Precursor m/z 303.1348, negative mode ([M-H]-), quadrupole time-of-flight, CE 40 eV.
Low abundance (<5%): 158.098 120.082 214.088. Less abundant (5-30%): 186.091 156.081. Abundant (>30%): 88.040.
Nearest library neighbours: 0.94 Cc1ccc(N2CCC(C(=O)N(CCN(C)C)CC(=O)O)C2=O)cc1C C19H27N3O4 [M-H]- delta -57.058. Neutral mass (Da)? 304.1423. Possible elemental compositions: C14H22F2N2OS (0.0 ppm), C16H20N2O4 (-0.8 ppm), C9H17F5N6 (-4.6 ppm), C16H23ClF2O (+5.0 ppm); 31 CHNOPSFCl formulas within 10 ppm. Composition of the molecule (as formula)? C16H20N2O4. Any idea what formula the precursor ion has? C16H19N2O4-. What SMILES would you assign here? Cc1ccc(N2CCC(C(=O)N(C)CC(=O)O)C2=O)cc1C.
